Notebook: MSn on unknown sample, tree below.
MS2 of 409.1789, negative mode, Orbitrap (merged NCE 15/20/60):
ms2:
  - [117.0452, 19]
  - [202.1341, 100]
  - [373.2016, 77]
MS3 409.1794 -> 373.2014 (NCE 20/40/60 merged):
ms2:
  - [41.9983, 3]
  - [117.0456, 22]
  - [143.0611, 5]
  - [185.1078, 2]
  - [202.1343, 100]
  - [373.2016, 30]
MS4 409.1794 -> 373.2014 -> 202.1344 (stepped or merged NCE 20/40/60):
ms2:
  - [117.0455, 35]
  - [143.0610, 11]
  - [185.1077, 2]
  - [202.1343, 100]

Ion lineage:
C23H26ClN4O- -(ClH)-> C23H25N4O- -(C11H9NO)-> C12H16N3-
How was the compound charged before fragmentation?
[M+Cl]-
Write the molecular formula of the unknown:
C23H26N4O
Structural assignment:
CC(C)CC(NC(=O)Cc1cn(C)c2ccccc12)c1nc2ccccc2[nH]1
